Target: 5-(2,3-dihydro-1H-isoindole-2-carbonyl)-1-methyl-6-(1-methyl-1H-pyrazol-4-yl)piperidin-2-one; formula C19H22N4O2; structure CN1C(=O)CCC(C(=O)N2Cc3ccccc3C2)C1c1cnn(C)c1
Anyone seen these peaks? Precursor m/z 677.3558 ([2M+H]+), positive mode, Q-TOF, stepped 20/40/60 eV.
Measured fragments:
INTENSE, 30-100%: 220.109 [C11H14N3O2+]; 339.181 [C19H23N4O2+]
MODERATE, 5-30%: 178.099 [C9H12N3O+]; 189.066 [C10H9N2O2+]; 192.113 [C10H14N3O+]; 308.139 [C18H18N3O2+]
CCS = 271.7
